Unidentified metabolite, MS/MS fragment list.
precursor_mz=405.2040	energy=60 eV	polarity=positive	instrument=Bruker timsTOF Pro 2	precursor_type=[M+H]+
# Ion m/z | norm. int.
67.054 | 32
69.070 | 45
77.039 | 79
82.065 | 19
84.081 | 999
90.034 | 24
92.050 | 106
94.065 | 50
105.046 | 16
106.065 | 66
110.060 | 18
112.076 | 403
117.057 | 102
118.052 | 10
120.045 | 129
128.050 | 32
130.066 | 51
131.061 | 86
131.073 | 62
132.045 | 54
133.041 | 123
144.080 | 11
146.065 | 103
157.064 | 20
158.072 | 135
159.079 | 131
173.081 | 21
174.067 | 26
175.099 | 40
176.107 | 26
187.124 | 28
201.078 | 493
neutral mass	404.1961
precursor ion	C22H25N6O2+
fragments	201.078 C10H9N4O+; 112.076 C6H10NO+; 84.081 C5H10N+
diagnostic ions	84.081 = tetrahydropyridinium (piperidine type); 77.039 = phenyl
formula	C22H24N6O2
rdbe	14
groups	amide, urea, benzene ring, pyridine, piperidine, pyrazole
smiles	O=C(Nc1ccccc1)C1CCCN(C(=O)NCc2ccnc(-n3cccn3)c2)C1
name	N3-phenyl-N1-{[2-(1H-pyrazol-1-yl)pyridin-4-yl]methyl}piperidine-1,3-dicarboxamide
